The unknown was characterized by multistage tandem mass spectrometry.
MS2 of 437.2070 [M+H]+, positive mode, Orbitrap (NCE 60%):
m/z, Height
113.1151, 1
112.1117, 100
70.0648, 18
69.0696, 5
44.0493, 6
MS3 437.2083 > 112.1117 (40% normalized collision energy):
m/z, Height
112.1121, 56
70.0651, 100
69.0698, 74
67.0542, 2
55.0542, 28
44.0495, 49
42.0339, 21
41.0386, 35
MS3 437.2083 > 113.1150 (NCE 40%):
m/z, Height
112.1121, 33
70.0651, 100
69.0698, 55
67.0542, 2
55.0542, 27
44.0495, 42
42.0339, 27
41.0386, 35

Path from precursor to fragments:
C25H29N2O5+ -(C18H15NO5)-> C7H14N+
Formula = C25H28N2O5
Smiles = COc1ccc(-c2c(NC(=O)CN3CCC(C)CC3)oc3ccccc3c2=O)cc1OC
